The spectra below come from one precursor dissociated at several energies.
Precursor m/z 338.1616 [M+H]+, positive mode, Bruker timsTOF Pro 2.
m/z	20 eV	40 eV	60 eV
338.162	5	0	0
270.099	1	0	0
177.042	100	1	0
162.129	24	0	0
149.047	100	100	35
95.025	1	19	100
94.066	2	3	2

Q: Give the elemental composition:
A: C18H19N5O2
Q: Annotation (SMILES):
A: n1(CC(=O)N(c2ccccc2)C2CCCC2)ncn2nccc2c1=O
